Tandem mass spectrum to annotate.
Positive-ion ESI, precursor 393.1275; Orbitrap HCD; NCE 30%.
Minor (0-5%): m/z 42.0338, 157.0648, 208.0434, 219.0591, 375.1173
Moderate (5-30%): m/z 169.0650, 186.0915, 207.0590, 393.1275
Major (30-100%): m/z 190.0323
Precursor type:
[M+H]+
Exact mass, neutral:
392.1195
Precursor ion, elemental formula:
C22H21N2O3S+
Write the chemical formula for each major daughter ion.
207.0590 C10H11N2OS+; 190.0323 C10H8NOS+; 186.0915 C12H12NO+; 169.0650 C12H9O+
What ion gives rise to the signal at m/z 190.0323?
C10H8NOS+
Single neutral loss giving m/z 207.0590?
C12H10O2
Give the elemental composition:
C22H20N2O3S
How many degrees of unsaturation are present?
14
Notes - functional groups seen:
lactone; amide; benzene ring; piperidine; thiazole
Structural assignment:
CCc1nc2ccc(C(=O)N3CCC4(CC3)OC(=O)c3ccccc34)cc2s1
